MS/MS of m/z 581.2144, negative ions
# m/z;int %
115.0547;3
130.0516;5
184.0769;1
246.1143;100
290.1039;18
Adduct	[2M-H]-
Formula	C15H17NO5
Smiles	O=C(NC1CC(C(=O)O)c2ccccc21)C1COCCO1
Instrument	Bruker timsTOF Pro 2
Collision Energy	40 eV
Ccs	225.2
